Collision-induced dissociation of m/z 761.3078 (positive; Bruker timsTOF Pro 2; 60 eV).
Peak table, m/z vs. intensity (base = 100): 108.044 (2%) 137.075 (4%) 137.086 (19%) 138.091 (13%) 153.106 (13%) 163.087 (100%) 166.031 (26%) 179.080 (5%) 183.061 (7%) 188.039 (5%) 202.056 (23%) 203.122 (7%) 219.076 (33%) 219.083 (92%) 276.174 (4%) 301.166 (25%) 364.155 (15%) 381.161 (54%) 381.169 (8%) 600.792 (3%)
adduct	[2M+H]+
neutral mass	380.1518
formula	C17H24N4O4S
precursor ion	C34H49N8O8S2+
groups	amide; sulfone; urea; pyridine
smiles	CCc1cnccc1CNC(=O)N1CC2(C1)C(C(=O)NC)CCS2(=O)=O
